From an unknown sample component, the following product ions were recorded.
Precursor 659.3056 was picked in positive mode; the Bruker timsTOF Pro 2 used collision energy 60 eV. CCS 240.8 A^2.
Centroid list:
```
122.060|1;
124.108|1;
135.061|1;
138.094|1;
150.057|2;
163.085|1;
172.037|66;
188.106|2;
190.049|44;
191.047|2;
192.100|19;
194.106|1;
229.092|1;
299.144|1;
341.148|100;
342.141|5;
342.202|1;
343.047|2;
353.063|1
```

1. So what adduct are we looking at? [2M+Na]+
2. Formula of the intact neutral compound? C17H22N2O4
3. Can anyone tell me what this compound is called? 1-[2-(4-methyl-2-oxo-1,2-dihydropyridin-1-yl)acetyl]-octahydro-1H-indole-2-carboxylic acid
4. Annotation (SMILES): Cc1ccn(CC(=O)N2C(C(=O)O)CC3CCCCC32)c(=O)c1
